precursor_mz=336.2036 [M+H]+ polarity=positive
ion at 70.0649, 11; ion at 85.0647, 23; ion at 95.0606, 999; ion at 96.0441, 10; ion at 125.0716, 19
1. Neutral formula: C16H25N5O3
2. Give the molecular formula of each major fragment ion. 95.0606 C5H7N2+
3. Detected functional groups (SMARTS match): lactam, methoxy, urea, imidazole
4. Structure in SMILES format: COCC1CCN1C(=O)NC1CCCN(Cc2nccn2C)C1=O
5. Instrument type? Bruker timsTOF Pro 2
6. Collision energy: 60 eV
7. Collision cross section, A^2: 177.5
